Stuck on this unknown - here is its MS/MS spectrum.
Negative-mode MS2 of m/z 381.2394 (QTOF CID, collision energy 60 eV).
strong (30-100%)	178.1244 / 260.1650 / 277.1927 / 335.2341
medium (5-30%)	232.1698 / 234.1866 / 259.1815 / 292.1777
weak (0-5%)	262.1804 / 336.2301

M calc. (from [M+HCOO]-): 381.2394 - 44.9982 = 336.2412 Da
Taking C19H32N2O3 from the 15 candidates at 10 ppm (-0.3 ppm error, RDBE 5).
Peak-by-peak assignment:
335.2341 C19H31N2O3-, loss of formic acid from the adduct (CH2O2)
292.1777 C16H24N2O3-, loss of C4H9O2
277.1927 C16H25N2O2-, loss of C4H8O3
260.1650 C16H22NO2-, loss of C4H11NO3
259.1815 C16H23N2O-, loss of C4H10O4
234.1866 C15H24NO-, loss of C5H9NO4
232.1698 C15H22NO-, loss of C5H11NO4
178.1244 C11H16NO-, loss of C9H17NO4
Fragment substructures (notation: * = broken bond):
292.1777 *C(NC(=O)C12CC3CC(CC(C3)C1)C2)C(=O)NCCCO
277.1927 *NC(=O)C(NC(=O)C12CC3CC(CC(C3)C1)C2)C(C)C
260.1650 *C(=O)C(NC(=O)C12CC3CC(CC(C3)C1)C2)C(C)C
234.1866 *C(NC(=O)C12CC3CC(CC(C3)C1)C2)C(C)C
Structure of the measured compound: 2-[(adamantan-1-yl)formamido]-N-(3-hydroxypropyl)-3-methylbutanamide, C19H32N2O3, CC(C)C(NC(=O)C12CC3CC(CC(C3)C1)C2)C(=O)NCCCO.
